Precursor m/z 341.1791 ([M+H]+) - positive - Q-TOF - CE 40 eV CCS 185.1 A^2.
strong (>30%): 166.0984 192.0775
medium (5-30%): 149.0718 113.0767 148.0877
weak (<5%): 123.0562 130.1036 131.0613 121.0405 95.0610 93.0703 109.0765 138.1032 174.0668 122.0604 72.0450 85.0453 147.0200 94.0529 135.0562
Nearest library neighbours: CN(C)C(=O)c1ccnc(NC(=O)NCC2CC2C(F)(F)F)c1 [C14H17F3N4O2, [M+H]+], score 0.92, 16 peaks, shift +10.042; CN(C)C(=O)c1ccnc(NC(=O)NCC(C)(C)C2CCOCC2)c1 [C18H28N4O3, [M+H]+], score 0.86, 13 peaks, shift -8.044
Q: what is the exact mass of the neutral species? 340.1711
Chemical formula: C16H22F2N4O2
Assigned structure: CN(C)C(=O)c1ccnc(NC(=O)NCCC2CCC(F)(F)C2)c1
